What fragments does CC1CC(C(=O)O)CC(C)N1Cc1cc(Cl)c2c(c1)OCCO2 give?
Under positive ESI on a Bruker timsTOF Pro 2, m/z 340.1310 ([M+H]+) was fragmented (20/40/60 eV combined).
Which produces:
183.0213 100 C9H8ClO2+
157.0057 13 C7H6ClO2+
155.0266 7 C8H8ClO+
340.1320 4 C17H23ClNO4+
91.0547 4 C7H7+
165.0111 4 C9H6ClO+
111.0002 3 C6H4Cl+
138.9951 2 C7H4ClO+
